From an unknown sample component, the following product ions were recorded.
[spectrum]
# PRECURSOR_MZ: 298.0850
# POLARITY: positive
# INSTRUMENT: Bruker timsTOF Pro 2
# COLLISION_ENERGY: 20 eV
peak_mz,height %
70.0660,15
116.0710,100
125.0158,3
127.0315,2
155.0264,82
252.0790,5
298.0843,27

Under [M+H]+, neutral M equals 298.0850 - 1.0073 = 297.0777 Da.
46 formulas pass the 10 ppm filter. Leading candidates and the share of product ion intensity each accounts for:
C9H13F2N3O6 +1.6 ppm, 100%
C14H16ClNO4 +3.2 ppm, 100%
C13H16NO5P +3.8 ppm, 100%
Peak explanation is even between C14H16ClNO4 and C9H13F2N3O6. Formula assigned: C14H16ClNO4 (+3.2 ppm, RDBE 7).
Observed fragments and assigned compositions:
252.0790 C13H15ClNO2+, loss of formic acid (or H2O + CO) (CH2O2)
155.0264 C8H8ClO+, loss of C6H9NO3
125.0158 C7H6Cl+, loss of C7H11NO4; chlorobenzyl
116.0710 C5H10NO2+, loss of C9H7ClO2
70.0660 C4H8N+, loss of C10H9ClO4; pyrrolinium (proline/pyrrolidine immonium)
For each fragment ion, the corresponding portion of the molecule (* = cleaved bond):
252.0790 *C1CCCN1C(=O)Cc1c(Cl)cccc1OC
155.0264 *Cc1c(Cl)cccc1OC
125.0158 *Cc1c(*)cccc1Cl
116.0710 *N1CCCC1C(=O)O
What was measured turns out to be COc1cccc(Cl)c1CC(=O)N1CCCC1C(=O)O, i.e. C14H16ClNO4.
